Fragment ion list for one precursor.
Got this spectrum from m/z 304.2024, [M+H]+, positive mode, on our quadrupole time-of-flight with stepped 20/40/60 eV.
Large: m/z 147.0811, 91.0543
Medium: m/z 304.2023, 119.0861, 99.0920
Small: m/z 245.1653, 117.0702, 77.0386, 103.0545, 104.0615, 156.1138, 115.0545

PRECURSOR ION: C17H26N3O2+
FRAGMENTS: 245.1653 C15H21N2O+; 147.0811 C10H11O+; 119.0861 C9H11+; 117.0702 C9H9+; 99.0920 C5H11N2+; 91.0543 C7H7+
FORMULA: C17H25N3O2
GROUPS: amide; tertiary amine; benzene ring; piperazine
SMILES: CCCc1ccc(C(=O)N2CCN(CC(=O)NC)CC2)cc1
